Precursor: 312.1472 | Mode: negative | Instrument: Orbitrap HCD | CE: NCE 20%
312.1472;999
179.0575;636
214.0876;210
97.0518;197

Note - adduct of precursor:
[M-H]-
Which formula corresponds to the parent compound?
C16H19N5O2
Output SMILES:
CCc1ccccc1N1CC(C(=O)Nc2n[nH]c(C)n2)CC1=O
